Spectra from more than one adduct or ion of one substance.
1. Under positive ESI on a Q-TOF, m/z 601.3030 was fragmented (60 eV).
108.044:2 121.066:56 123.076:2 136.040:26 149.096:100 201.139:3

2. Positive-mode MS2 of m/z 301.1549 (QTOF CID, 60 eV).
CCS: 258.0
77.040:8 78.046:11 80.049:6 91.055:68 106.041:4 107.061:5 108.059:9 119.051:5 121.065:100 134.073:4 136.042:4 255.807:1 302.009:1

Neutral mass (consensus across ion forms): 300.1479 from 601.3030 as [2M+H]+; 300.1476 from 301.1549 as [M+H]+
{"formula": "C17H20N2O3", "fragments": "from the [2M+H]+ precursor, 149.096 C10H13O+, 136.040 C7H6NO2+, 121.066 C8H9O+", "smiles": "CCC(NC(=O)Cn1ccccc1=O)c1ccc(OC)cc1"}
